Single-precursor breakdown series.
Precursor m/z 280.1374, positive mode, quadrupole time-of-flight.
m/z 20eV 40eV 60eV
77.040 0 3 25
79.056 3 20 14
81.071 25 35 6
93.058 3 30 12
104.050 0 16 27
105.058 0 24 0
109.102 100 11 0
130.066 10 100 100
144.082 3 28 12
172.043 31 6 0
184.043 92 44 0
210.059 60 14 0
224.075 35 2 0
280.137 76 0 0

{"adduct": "[M+H-H2O]+", "fragments": "224.075 C11H14NO2S+, 210.059 C10H12NO2S+, 184.043 C8H10NO2S+, 172.043 C7H10NO2S+, 144.082 C10H10N+, 109.102 C8H13+, 105.058 C7H7N+, 104.050 C7H6N+", "formula": "C15H23NO3S", "smiles": "CC(C)C(O)C1(CNc2ccccc2S(C)(=O)=O)CC1"}
